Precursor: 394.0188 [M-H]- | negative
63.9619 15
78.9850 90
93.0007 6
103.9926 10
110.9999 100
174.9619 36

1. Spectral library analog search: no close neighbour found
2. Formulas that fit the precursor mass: C14H18ClNO6S2 (-0.8 ppm), C12H14FN3O7S2 (+0.9 ppm), C11H13N3O11S (-2.5 ppm), C11H12F6N3O2PS (-7.9 ppm); 201 CHNOPSFCl formulas within 10 ppm
3. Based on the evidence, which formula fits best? C14H18ClNO6S2
4. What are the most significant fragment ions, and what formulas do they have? 174.9619 C6H4ClO2S-, 110.9999 C6H4Cl-, 78.9850 CH3O2S-
5. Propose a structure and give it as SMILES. CS(=O)(=O)CC1CCN(S(=O)(=O)c2ccc(C(=O)O)cc2Cl)CC1
6. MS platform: Bruker timsTOF Pro 2
7. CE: 60 eV
8. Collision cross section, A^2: 198.8
